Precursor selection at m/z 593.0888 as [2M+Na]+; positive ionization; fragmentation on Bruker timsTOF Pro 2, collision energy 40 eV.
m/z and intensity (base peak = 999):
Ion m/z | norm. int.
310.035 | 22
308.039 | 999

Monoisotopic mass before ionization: 285.0493. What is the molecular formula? C12H15NO3S2. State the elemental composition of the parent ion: C24H30N2NaO6S4+.
